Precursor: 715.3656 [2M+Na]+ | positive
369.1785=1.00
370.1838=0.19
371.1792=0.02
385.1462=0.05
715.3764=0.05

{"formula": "C19H26N2O4", "fragments": "369.1785 C19H26N2NaO4+", "instrument": "Bruker timsTOF Pro 2", "collision_energy": "20 eV", "ccs": "257.3"}
